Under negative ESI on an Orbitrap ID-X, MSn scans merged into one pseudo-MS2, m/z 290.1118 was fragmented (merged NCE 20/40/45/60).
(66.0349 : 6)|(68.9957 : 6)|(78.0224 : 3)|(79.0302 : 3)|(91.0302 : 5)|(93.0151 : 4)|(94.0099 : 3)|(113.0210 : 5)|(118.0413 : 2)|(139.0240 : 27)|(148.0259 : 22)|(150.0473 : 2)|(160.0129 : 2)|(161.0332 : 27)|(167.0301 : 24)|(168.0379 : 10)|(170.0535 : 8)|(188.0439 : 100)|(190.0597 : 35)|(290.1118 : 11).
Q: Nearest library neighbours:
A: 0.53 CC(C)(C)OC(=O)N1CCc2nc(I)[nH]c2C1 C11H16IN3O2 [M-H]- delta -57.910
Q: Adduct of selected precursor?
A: [M-H]-
Q: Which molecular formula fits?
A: C12H16F3N3O2
Q: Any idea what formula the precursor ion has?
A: C12H15F3N3O2-
Q: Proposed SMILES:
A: CC(C)(C)OC(=O)N1CCc2c(C(F)(F)F)n[nH]c2C1
